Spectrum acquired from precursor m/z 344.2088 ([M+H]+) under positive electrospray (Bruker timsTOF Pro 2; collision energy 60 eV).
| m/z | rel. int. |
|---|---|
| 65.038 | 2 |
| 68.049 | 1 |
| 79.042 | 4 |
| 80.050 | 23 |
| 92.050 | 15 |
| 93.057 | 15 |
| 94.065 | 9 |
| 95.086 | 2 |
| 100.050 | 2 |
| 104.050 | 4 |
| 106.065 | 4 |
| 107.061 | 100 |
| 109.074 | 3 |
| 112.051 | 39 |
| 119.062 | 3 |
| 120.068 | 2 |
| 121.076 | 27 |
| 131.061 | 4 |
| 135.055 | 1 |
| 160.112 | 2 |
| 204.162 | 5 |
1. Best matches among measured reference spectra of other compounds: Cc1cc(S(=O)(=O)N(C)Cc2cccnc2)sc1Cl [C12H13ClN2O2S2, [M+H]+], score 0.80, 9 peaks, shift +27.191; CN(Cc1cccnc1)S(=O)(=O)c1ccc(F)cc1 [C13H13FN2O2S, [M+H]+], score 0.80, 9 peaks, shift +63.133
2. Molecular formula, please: C18H25N5O2
3. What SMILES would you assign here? Cn1cnn(CC(=O)N(Cc2ccncc2)CC2CCCCC2)c1=O
